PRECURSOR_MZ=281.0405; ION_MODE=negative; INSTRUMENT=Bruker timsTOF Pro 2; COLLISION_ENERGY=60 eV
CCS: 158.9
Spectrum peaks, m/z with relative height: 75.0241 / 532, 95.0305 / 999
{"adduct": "[M-H]-", "neutral_mass": "282.0474", "fragments": "95.0305 C6H4F-; 75.0241 C6H3-", "formula": "C12H11FN2O3S", "groups": "methoxy, sulfonamide, benzene ring, pyridine, aryl fluoride", "smiles": "COc1ccc(NS(=O)(=O)c2ccccc2F)cn1"}
